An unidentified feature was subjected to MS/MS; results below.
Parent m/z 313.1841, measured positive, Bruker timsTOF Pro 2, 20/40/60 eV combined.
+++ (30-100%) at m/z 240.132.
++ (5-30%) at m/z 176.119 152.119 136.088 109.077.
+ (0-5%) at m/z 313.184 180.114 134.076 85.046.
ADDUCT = [M+H]+
PRECURSOR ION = C15H23F2N4O+
FORMULA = C15H22F2N4O
GROUPS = amide, tertiary amine, pyrazole
SMILES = CN(C)C(=O)C1c2cnn(C)c2CCN1CC1CC(F)(F)C1
